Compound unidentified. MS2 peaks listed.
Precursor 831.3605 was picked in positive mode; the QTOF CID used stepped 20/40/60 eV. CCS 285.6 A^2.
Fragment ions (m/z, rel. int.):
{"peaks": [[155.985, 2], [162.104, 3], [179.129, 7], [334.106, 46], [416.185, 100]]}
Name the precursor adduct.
[2M+H]+
Monoisotopic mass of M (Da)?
415.1775
Precursor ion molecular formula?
C42H53Cl2N10O4+
Which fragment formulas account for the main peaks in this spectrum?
416.185 C21H27ClN5O2+, 334.106 C15H17ClN5O2+, 179.129 C9H15N4+
What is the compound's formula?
C21H26ClN5O2
Unsaturation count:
11
Present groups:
amide; pyridine; aryl chloride
Any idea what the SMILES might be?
N(Cc1nnc(C2CC2)n1C1CC1)C(=O)c1cnc(OC2CCCCC2)c(Cl)c1
